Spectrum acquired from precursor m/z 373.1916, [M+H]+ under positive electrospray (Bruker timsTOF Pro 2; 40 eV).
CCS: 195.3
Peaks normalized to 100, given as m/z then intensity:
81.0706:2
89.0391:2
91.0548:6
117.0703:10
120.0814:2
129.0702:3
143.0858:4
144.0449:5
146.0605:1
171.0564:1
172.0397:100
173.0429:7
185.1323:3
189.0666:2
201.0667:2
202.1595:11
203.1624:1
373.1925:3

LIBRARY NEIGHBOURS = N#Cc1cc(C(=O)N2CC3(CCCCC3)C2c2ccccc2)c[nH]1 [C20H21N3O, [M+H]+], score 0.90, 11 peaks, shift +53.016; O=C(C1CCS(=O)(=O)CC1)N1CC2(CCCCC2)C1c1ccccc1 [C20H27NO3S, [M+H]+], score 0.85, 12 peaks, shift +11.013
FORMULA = C24H24N2O2
PRECURSOR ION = C24H25N2O2+
FRAGMENTS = 202.1595 C14H20N+; 172.0397 C10H6NO2+; 144.0449 C9H6NO+; 117.0703 C9H9+; 91.0548 C7H7+
GROUPS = amide, benzene ring, pyridine, pyrrolidine
NAME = 4-(3-phenyl-octahydro-1H-indole-1-carbonyl)-1,2-dihydroisoquinolin-1-one
SMILES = O=C(c1c[nH]c(=O)c2ccccc12)N1CC(c2ccccc2)C2CCCCC21
